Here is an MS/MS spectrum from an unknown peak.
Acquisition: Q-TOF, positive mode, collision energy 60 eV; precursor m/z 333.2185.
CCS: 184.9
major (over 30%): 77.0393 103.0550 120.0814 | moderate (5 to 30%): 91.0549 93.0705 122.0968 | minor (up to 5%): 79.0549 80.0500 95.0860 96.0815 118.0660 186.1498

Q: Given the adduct [M+H]+, what is the neutral mass? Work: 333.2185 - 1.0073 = 332.2112 Da.
Formula: C19H28N2O3, +3.7 ppm, RDBE 7 (one of 19 candidates at 10 ppm).
Candidate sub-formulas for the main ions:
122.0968 C8H12N+, loss of C11H17NO3
120.0814 C8H10N+, loss of C11H19NO3; phenylalanine immonium
103.0550 C8H7+, loss of C11H22N2O3
93.0705 C7H9+, loss of C12H20N2O3
91.0549 C7H7+, loss of C12H22N2O3; benzyl/tropylium
80.0500 C5H6N+, loss of C14H23NO3
77.0393 C6H5+, loss of C13H24N2O3; phenyl
Identified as CCOC1CC(O)C12CCN(C(=O)C(N)Cc1ccccc1)CC2 (molecular formula C19H28N2O3).
